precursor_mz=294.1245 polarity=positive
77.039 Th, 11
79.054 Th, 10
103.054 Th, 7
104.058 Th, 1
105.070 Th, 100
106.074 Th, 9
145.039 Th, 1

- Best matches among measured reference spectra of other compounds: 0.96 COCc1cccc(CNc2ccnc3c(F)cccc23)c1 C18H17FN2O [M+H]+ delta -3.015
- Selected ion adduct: [M+H]+
- Which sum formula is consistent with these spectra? C17H15N3O2
- Assign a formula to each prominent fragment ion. 105.070 C8H9+; 103.054 C8H7+; 79.054 C6H7+; 77.039 C6H5+
- Identify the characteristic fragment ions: 77.039 = phenyl
- SMILES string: Cc1cccc(CNC(=O)c2nc3ccccc3c(=O)[nH]2)c1
- Instrument: Bruker timsTOF Pro 2
- Which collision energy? 40 eV
- Collision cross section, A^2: 174.8
